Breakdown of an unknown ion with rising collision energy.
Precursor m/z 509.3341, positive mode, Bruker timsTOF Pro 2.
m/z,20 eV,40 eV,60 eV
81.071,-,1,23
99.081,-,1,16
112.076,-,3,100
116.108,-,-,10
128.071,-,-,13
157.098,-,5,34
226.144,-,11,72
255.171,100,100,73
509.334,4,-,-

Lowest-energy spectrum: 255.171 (C13H23N2O3+) on top. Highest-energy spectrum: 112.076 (C6H10NO+) on top.
Q: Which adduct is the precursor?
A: [2M+H]+
Q: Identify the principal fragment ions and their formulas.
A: 255.171 C13H23N2O3+, 226.144 C12H20NO3+, 157.098 C7H13N2O2+, 128.071 C6H10NO2+, 112.076 C6H10NO+, 99.081 C6H11O+, 81.071 C6H9+
Q: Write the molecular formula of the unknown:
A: C13H22N2O3
Q: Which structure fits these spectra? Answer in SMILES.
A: CC1(C(=O)NC2CCCOCC2)CCC(=O)NC1
